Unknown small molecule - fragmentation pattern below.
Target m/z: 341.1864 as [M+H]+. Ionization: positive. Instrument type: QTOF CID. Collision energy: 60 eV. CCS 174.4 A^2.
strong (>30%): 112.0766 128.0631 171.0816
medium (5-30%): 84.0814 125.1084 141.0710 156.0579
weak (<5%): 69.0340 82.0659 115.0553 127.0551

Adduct [M+H]+ -> M = 341.1864 - 1.0073 = 340.1791 Da
42 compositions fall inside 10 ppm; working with C20H24N2O3 (+1.3 ppm; RDBE 10).
Fragments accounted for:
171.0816 C12H11O+, loss of C8H14N2O2
156.0579 C11H8O+, loss of C9H17N2O2
128.0631 C10H8+, loss of C10H17N2O3
125.1084 C7H13N2+, loss of C13H12O3
112.0766 C6H10NO+, loss of C14H15NO2
Verdict: 2-(7-methoxynaphthalen-1-yl)-N-methyl-N-[2-(2-oxopyrrolidin-1-yl)ethyl]acetamide, formula C20H24N2O3, SMILES COc1ccc2cccc(CC(=O)N(C)CCN3CCCC3=O)c2c1.
